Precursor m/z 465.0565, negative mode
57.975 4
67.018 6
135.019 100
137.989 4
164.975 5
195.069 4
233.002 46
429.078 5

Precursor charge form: [M+Cl]-. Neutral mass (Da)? 430.0866. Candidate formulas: C20H19ClN4O3S (+1.1 ppm), C15H24FO9PS (+1.9 ppm), C16H18N2O12 (+2.6 ppm), C16H18ClF2N6O2P (-3.4 ppm), C18H21ClF5O2P (-3.9 ppm); 164 CHNOPSFCl formulas within 5 ppm. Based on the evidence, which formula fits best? C20H19ClN4O3S. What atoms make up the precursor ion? C20H19Cl2N4O3S-. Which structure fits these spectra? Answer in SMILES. O=C(Nc1nc(CC(=O)N2CCN(c3cccc(Cl)c3)CC2)cs1)c1ccco1. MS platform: Orbitrap ID-X. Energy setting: NCE 60%.
